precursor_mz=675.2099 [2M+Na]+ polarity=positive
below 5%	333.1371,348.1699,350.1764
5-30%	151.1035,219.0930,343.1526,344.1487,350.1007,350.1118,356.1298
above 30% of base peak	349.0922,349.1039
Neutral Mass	326.1100
Formula	C15H19FN2O3S
Smiles	C1CCN(S(=O)(=O)c2cc3cc(F)ccc3o2)C(CCN)C1
Instrument	Bruker timsTOF Pro 2
Collision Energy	stepped 20/40/60 eV
Ccs	248.8
